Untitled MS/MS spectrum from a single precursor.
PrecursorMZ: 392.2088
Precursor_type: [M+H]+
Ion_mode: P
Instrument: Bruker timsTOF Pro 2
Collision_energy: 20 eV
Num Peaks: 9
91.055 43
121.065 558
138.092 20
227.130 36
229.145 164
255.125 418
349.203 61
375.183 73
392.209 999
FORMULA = C22H25N5O2
SMILES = COc1ccccc1CNC(=O)N1CCCC(c2n[nH]c(-c3ccccc3)n2)C1
